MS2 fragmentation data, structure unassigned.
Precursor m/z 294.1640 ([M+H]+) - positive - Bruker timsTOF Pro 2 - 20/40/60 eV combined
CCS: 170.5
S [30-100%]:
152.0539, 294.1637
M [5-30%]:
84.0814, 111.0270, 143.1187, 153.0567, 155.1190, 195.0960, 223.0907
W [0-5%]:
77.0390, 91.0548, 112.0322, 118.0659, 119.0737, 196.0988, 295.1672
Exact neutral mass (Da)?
293.1562
Precursor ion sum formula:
C15H24N3OS+
Major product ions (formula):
195.0960 C10H15N2S+, 155.1190 C8H15N2O+, 152.0539 C8H10NS+, 143.1187 C7H15N2O+, 84.0814 C5H10N+
Give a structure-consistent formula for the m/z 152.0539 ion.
C8H10NS+
Which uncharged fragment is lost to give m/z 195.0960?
C5H9NO
Which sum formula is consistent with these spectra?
C15H23N3OS
RDBE:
6
Which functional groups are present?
amide, tertiary amine, pyrrolidine, thiazole
SMILES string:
C1CCCc2nc(CN(C)CC(=O)N3CCCC3)sc21
